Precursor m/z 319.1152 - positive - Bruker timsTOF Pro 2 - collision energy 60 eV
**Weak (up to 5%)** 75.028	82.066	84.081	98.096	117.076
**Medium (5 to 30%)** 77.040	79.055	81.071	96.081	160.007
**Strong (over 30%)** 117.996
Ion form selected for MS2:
[M+H]+
MONOISOTOPIC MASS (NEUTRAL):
318.1072
Molecular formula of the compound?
C13H22N2O3S2
Which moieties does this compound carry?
sulfonamide; thioether
Name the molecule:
1-[(3,5-dimethyl-1,2-oxazol-4-yl)sulfonyl]-3-(ethylsulfanyl)azepane
What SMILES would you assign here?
CCSC1CCCCN(S(=O)(=O)c2c(C)noc2C)C1
